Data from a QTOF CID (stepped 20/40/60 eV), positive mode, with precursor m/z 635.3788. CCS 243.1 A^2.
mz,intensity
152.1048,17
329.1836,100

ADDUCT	[2M+Na]+
NEUTRAL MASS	306.1943
PRECURSOR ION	C34H52N4NaO6+
FRAGMENTS	329.1836 C17H26N2NaO3+; 152.1048 C7H15NNaO+
FORMULA	C17H26N2O3
RDBE	6
GROUPS	alcohol, methoxy, urea, benzene ring, pyrrolidine
SMILES	COc1ccc(CNC(=O)N2CCCC2C(C)(C)O)cc1C
